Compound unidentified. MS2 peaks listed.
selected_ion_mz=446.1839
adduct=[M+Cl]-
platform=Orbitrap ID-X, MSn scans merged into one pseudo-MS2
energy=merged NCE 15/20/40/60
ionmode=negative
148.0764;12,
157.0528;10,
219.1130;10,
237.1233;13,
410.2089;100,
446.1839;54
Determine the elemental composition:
C23H29N3O4
Which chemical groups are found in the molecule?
ester, amide, methoxy, benzene ring, indole
Compound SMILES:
CCOC(=O)c1c(C)[nH]c(CCC(=O)NCCc2c[nH]c3ccc(OC)cc23)c1C
Proposed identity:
ETHYL 5-(2-{[2-(5-METHOXY-1H-INDOL-3-YL)ETHYL]CARBAMOYL}ETHYL)-2,4-DIMETHYL-1H-PYRROLE-3-CARBOXYLATE
